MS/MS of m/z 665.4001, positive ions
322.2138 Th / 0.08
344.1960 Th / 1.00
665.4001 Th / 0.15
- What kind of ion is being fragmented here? [2M+Na]+
- Elemental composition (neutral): C17H27N3O3
- Calculate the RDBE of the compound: 6
- Instrument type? Bruker timsTOF Pro 2
- Which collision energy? 20 eV
- Collision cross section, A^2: 256.5
